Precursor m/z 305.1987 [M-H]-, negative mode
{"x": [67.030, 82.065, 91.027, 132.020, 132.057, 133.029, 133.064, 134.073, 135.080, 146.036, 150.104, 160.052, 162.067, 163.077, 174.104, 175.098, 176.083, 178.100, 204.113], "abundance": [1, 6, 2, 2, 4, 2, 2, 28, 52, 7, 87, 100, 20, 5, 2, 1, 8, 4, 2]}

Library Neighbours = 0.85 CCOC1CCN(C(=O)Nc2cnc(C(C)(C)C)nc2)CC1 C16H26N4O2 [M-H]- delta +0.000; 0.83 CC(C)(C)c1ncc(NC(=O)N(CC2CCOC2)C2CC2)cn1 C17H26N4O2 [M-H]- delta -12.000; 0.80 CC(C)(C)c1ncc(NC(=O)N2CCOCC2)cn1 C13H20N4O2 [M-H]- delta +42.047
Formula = C16H26N4O2
Fragments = 176.083 C9H10N3O-; 162.067 C8H8N3O-; 160.052 C8H6N3O-; 150.104 C8H12N3-; 146.036 C7H4N3O-; 134.073 C7H8N3-; 132.057 C7H6N3-; 82.065 C5H8N-
Smiles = CCOC1CCCN(C(=O)Nc2cnc(C(C)(C)C)nc2)C1
Name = N-(2-tert-butylpyrimidin-5-yl)-3-ethoxypiperidine-1-carboxamide
Instrument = Bruker timsTOF Pro 2
Collision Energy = 60 eV
Ccs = 186.3
